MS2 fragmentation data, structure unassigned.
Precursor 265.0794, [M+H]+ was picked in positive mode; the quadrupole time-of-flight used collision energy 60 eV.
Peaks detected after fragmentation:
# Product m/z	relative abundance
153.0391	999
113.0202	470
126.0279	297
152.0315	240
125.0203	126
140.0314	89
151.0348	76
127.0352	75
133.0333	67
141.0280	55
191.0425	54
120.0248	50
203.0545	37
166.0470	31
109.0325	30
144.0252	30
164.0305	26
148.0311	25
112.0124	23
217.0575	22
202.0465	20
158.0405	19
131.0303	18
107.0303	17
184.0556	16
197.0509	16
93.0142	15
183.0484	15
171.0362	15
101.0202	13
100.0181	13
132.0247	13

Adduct [M+H]+ -> M = 265.0794 - 1.0073 = 264.0721 Da
Formula: C13H10F2N2O2, +4.1 ppm, RDBE 9 (one of 30 candidates at 10 ppm).
Candidate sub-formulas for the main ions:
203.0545 C12H7F2N+, loss of CH4NO2
191.0425 C10H5F2N2+, loss of C3H6O2
113.0202 C6H3F2+, loss of C7H8N2O2
We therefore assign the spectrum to O=C(O)c1nn(-c2ccc(F)cc2F)c2c1CCC2, a compound of formula C13H10F2N2O2.
